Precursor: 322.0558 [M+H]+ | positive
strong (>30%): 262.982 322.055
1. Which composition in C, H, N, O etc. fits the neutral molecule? C14H16BrN3O
2. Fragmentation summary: 262.982 C11H8BrN2O+
3. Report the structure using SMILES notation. C(=O)(NCc1cc2cccnc2cc1Br)N(C)CC
4. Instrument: Bruker timsTOF Pro 2
5. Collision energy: 20 eV
6. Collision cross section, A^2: 167.6
